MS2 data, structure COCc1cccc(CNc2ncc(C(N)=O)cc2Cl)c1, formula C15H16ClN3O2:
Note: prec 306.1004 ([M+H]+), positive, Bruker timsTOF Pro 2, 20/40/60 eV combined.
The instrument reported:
# abundant [>30%]
274.075 / 105.071
# less abundant [5-30%]
103.055 / 79.055 / 77.040
# low abundance [<5%]
306.100 / 184.027 / 155.001 / 135.081 / 120.081 / 111.996
CCS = 170.6
